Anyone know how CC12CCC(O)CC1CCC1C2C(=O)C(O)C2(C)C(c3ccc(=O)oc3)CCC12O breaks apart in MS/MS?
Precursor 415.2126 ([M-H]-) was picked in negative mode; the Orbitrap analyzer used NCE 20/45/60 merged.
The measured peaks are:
- Intense (>30%): 277.143, 415.212
- Moderate (5-30%): 287.165, 353.211, 371.222, 397.201
